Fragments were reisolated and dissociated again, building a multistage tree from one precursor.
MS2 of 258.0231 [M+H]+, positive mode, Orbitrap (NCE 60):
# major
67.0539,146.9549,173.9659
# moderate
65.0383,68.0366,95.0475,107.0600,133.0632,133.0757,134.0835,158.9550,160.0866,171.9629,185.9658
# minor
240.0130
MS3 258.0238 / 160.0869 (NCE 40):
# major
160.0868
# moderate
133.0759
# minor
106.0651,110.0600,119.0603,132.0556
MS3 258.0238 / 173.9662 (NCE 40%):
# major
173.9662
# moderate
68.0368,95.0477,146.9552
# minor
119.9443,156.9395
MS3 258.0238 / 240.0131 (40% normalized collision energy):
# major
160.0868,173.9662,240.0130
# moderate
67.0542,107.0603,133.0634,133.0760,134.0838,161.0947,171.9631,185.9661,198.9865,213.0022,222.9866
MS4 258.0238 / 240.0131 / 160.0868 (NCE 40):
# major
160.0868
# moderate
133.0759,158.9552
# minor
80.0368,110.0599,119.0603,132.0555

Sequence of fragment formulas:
C9H13BrN3O+, minus BrH3O gives C9H10N3+
C9H13BrN3O+, minus C5H8O gives C4H5BrN3+
C9H13BrN3O+, minus H2O gives C9H11BrN3+, minus BrH gives C9H10N3+
Candidate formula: C9H12BrN3O
In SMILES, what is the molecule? OC1(CNc2ncncc2Br)CCC1
